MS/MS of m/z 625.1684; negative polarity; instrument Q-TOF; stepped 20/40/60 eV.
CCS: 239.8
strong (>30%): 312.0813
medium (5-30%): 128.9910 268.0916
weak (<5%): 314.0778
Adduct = [2M-H]-
Formula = C15H17ClFNO3
Precursor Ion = C30H33Cl2F2N2O6-
Smiles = O=C(O)CC1CCCN(C(=O)c2cc(F)cc(Cl)c2)CC1
